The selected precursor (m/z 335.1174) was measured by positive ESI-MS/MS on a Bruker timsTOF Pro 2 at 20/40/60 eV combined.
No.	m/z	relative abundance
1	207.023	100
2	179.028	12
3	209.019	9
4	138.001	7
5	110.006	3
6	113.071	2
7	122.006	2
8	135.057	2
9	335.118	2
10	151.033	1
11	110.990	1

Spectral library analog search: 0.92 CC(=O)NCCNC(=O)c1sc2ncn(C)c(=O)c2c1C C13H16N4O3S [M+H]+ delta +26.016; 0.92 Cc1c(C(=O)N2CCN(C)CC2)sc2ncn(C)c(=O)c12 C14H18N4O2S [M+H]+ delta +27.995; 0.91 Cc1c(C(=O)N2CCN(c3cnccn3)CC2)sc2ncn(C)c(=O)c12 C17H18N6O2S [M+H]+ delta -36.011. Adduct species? [M+H]+. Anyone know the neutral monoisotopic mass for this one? 334.1100. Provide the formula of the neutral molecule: C15H18N4O3S. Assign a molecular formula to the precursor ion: C15H19N4O3S+. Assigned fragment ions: 207.023 C9H7N2O2S+, 179.028 C8H7N2OS+. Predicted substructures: amide; piperazine; thiophene; pyrimidine. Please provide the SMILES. C(=O)(c1sc2ncn(C)c(=O)c2c1C)N1CCN(C(C)=O)CC1.
